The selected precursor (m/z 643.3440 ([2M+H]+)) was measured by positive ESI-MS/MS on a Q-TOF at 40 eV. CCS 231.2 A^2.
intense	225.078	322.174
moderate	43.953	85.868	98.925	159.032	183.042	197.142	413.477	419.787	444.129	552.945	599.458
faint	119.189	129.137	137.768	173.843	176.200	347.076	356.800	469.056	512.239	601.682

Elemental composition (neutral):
C16H23N3O4
Structure, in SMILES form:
Cc1cc(NC(=O)CCN2C(C(=O)O)CC3CCCCC32)no1
